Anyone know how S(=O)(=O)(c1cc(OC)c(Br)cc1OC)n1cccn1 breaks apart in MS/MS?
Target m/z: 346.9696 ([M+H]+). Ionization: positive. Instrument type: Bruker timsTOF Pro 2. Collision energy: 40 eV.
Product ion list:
- 78.047 76
- 79.054 14
- 108.057 100
- 124.052 27
- 136.052 24
- 154.950 33
- 169.936 26
- 184.960 22
CCS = 163.7
